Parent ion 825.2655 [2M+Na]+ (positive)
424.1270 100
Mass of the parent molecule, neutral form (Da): 401.1376
Give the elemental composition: C23H19N3O4
MS2 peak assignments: 424.1270 C23H19N3NaO4+
Instrument: Bruker timsTOF Pro 2
CE: 40 eV
Collision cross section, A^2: 282.7
